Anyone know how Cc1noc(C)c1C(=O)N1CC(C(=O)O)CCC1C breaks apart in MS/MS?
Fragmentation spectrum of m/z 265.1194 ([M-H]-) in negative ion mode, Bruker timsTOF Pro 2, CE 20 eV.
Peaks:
STRONG (>30%): 221.129 265.119. MEDIUM (5-30%): 96.045. WEAK (<5%): 139.052.
CCS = 173.7
